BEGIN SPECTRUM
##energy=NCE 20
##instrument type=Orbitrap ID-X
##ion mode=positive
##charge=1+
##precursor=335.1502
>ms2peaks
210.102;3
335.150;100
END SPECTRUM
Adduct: [M+H]+
Precursor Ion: C19H19N4O2+
Formula: C19H18N4O2
Rdbe: 13
Smiles: C1(C(=O)NCC(=O)Nc2ccc(-n3cnc4ccccc43)cc2)CC1
